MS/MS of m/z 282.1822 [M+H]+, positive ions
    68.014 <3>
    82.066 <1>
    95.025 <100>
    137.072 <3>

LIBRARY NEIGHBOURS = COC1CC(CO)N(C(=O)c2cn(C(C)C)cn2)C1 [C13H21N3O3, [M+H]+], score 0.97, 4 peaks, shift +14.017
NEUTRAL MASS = 281.1739
CANDIDATE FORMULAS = C12H28NO4P (-2.4 ppm), C14H23N3O3 (+3.5 ppm), C14H23F4N (-6.2 ppm), C11H27N3O3S (-8.5 ppm), C9H21F2N7O (-9.4 ppm); 12 CHNOPSFCl formulas within 10 ppm
FORMULA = C14H23N3O3
PRECURSOR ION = C14H24N3O3+
FRAGMENTS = 95.025 C4H3N2O+
GROUPS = amide, methoxy, pyrrolidine, imidazole
SMILES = COCC1CC(OC)CN1C(=O)c1cn(C(C)C)cn1
INSTRUMENT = Bruker timsTOF Pro 2
COLLISION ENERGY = 60 eV
CCS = 167.2
